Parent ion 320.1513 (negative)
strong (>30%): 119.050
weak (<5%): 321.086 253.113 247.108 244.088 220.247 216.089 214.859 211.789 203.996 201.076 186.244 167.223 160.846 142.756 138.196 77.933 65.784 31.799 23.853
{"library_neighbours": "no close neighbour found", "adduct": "[M-H]-", "candidate_formulas": "C10H23N7O3S (+0.8 ppm), C10H21ClFN9 (-2.1 ppm), C17H23NO5 (+3.0 ppm), C16H24N3O2P (-6.3 ppm), C13H25FN3O3P (-9.9 ppm); 25 CHNOPSFCl formulas within 10 ppm", "formula": "C17H23NO5", "smiles": "COc1ccc(CNC(=O)CCC2CCCCO2)cc1C(=O)O", "instrument": "Bruker timsTOF Pro 2", "collision_energy": "40 eV", "ccs": "184.7"}
